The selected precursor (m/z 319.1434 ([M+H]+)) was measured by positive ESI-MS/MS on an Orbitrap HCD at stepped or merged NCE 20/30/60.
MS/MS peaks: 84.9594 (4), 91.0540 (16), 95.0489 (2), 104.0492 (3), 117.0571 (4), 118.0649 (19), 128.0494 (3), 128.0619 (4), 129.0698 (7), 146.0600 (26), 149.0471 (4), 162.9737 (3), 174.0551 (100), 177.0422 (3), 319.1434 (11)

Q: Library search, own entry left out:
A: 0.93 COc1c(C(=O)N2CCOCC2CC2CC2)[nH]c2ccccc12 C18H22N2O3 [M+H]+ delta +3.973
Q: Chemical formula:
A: C20H18N2O2
Q: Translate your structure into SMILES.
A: COc1c(C(=O)N2CC=C(c3ccccc3)C2)[nH]c2ccccc12
